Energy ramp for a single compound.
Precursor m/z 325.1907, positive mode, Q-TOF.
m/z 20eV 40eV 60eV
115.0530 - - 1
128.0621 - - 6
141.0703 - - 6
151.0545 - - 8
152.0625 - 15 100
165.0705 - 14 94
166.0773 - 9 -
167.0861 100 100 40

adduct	[M+H]+
formula	C20H24N2O2
smiles	CC(C(=O)O)N1CCN(C(c2ccccc2)c2ccccc2)CC1
